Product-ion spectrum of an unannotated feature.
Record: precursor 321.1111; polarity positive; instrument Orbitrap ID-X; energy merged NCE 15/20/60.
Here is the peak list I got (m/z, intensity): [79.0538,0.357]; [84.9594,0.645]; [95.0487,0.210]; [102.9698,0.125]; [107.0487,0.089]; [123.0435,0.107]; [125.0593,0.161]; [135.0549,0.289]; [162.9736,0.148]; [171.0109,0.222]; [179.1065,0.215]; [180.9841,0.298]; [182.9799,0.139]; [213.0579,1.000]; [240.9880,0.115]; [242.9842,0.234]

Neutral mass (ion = [M+NH4]+): 321.1111 - 18.0338 = 303.0773 Da.
Accurate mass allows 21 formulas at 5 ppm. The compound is C12H17NO6S (-1.3 ppm, 5 rings plus double bonds).
Breaking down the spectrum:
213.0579 C10H13O3S+, loss of C2H8N2O3
171.0109 C7H7O3S+, loss of C5H14N2O3
107.0487 C7H7O+, loss of C5H14N2O5S
79.0538 C6H7+, loss of C6H14N2O6S
Fragment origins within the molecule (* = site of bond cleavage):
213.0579 *S(=O)(=O)c1ccc(OC(C)C)c(C)c1
171.0109 *Oc1ccc(S(*)(=O)=O)cc1C
107.0487 *Oc1ccc(*)cc1C
Spectrum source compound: Cc1cc(S(=O)(=O)NOCC(=O)O)ccc1OC(C)C, C12H17NO6S.
